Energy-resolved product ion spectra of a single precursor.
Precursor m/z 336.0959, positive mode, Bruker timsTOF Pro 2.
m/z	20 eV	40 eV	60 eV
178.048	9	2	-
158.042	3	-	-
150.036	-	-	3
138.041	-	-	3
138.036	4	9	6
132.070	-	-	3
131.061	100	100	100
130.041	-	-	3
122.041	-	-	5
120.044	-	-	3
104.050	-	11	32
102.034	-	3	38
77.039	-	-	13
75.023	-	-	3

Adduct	[M+H]+
Formula	C16H12F3N3O2
Smiles	N#Cc1ccc(NCC(=O)Nc2ccc(F)cc2OC(F)F)cc1
